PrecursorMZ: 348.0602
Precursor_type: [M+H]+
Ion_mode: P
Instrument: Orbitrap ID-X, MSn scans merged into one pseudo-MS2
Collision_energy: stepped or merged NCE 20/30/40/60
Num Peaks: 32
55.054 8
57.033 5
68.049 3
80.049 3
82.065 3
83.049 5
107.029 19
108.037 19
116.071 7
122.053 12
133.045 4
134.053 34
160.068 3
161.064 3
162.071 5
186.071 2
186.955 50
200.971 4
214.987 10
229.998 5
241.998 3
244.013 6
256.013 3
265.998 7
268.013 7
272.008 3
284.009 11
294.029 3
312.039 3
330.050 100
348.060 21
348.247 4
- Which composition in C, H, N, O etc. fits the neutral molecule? C14H19BrFNO3
- Identity: (3R,5S)-1-[2-(4-bromo-2-fluorophenyl)-2-hydroxypropyl]-5-(hydroxymethyl)pyrrolidin-3-ol
- Structure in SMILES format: CC(O)(CN1CC(O)CC1CO)c1ccc(Br)cc1F
